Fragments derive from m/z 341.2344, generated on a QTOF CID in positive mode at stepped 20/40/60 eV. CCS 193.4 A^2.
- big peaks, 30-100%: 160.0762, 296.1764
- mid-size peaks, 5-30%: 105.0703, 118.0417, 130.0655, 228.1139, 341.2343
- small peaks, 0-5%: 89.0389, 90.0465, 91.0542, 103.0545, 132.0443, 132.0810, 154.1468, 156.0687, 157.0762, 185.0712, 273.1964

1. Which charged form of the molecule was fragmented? [M+H]+
2. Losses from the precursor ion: C2H7N (dimethylamine or ethylamine) to 296.1764
3. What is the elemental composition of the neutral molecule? C20H28N4O
4. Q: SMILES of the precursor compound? c1cn(Cc2ccc(C(=O)N(CCN(C)C)C3CCCC3)cc2)cn1
